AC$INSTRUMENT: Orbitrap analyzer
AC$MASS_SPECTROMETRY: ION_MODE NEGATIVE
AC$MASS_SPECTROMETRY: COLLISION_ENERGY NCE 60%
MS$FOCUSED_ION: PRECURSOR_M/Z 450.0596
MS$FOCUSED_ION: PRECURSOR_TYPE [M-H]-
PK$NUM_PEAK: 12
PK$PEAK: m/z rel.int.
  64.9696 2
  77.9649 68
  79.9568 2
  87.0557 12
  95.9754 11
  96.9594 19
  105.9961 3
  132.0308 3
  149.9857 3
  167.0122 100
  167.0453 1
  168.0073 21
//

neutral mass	451.0677
precursor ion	C13H17ClN7O7S-
fragments	96.9594 HO4S-; 87.0557 C3H7N2O-; 77.9649 NO2S-
formula	C13H18ClN7O7S
rdbe	8
class	Purine nucleosides
groups	amide; alcohol; primary amine; aniline nitrogen; sulfonamide; imidazole; pyrimidine
smiles	Nc1nc(Cl)nc2c1ncn2C1OC(COS(=O)(=O)NC(=O)C(C)N)C(O)C1O
name	Ascamycin
main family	Streptomycetaceae
